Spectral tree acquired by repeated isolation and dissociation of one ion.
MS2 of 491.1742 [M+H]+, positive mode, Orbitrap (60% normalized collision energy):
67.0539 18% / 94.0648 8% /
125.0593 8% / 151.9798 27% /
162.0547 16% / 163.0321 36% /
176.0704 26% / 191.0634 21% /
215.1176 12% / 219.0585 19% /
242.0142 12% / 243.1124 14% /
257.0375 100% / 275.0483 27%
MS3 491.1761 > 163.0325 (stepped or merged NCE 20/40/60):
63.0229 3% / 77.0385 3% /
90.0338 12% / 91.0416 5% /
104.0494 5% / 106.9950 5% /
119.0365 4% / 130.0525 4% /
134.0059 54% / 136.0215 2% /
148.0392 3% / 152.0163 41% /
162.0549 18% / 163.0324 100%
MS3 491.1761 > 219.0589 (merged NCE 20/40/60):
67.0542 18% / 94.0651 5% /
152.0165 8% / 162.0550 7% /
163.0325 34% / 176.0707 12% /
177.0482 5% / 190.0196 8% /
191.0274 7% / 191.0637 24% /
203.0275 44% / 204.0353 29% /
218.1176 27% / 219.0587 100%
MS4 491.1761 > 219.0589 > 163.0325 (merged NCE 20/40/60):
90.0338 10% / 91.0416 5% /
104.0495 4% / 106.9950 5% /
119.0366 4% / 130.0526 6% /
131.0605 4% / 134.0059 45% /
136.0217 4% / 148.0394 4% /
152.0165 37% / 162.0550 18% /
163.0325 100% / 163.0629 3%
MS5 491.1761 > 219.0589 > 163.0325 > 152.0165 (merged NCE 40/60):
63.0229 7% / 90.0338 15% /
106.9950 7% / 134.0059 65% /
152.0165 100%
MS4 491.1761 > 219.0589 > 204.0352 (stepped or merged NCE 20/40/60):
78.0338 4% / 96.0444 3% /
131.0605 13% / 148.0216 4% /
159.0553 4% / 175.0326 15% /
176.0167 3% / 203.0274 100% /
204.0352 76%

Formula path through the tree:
C26H27N4O4S+ -(C15H16N2O3)-> C11H11N2OS+ -(C3H4O)-> C8H7N2S+
C26H27N4O4S+ -(C15H16N2O3)-> C11H11N2OS+ -(CH3)-> C10H8N2OS+
FORMULA: C26H26N4O4S
CLASS: Organoheterocyclic compounds > Thienopyrimidines
SMILES: COc1cccc(NC(=O)C2CCCN(c3nc4ccsc4c(=O)n3-c3cccc(OC)c3)C2)c1
NAME: N-(3-METHOXYPHENYL)-1-[3-(3-METHOXYPHENYL)-4-OXO-3H,4H-THIENO[3,2-D]PYRIMIDIN-2-YL]PIPERIDINE-3-CARBOXAMIDE
